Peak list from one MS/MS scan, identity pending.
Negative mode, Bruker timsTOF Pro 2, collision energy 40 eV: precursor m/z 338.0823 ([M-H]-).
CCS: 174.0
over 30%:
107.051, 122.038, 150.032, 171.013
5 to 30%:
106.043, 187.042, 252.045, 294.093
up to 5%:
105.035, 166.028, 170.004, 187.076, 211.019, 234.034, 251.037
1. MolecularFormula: C14H17N3O5S
2. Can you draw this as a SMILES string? Cc1cc(C(=O)O)c(O)c(S(=O)(=O)Nc2ccn(C(C)C)n2)c1
